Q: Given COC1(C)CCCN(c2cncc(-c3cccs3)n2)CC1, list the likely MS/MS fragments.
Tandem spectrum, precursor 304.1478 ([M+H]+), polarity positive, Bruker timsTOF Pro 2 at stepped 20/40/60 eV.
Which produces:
99.081:4[C6H11O+] 109.011:5 110.007:4 110.097:3[C7H12N+] 123.014:6 136.022:6 163.033:12[C8H7N2S+] 190.046:3[C9H8N3S+] 204.060:5[C10H10N3S+] 272.123:5[C15H18N3S+] 304.150:100[C16H22N3OS+]
Collision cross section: 172.1
